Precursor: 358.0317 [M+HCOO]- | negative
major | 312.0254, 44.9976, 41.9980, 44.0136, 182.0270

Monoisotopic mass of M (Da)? 313.0340
Which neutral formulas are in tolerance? C14H13ClFNO2S (-1.5 ppm), C15H8FN3O2S (+4.4 ppm), C8H16N3O4PS2 (+4.8 ppm); 37 CHNOPSFCl formulas within 5 ppm
MolecularFormula: C14H13ClFNO2S
Composition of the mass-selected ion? C15H14ClFNO4S-
What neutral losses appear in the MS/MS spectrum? CH2O2 (formic acid from the adduct) to 312.0254
Which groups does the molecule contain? amide, alcohol, benzene ring, thiophene, aryl fluoride, aryl chloride
Q: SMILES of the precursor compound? Clc1cccc(F)c1C(=O)NCCC(O)c1cccs1
Instrument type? Orbitrap ID-X
CE: 20% (normalized)
